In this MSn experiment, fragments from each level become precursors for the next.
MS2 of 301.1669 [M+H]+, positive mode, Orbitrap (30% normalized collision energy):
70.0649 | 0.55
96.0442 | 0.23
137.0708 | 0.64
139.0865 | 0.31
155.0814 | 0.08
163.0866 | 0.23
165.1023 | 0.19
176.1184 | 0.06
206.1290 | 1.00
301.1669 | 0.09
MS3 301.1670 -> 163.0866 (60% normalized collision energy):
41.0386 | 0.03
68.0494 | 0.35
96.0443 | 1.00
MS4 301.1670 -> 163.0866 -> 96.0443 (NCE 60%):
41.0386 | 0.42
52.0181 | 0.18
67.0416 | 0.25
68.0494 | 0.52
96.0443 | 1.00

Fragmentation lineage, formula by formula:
C16H21N4O2+ -(C7H10N2O)-> C9H11N2O+ -(C4H5N)-> C5H6NO+
What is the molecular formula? C16H20N4O2. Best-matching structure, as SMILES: c1cncc(OC2CCN(Cc3n[nH]c4c3COCC4)C2)c1.
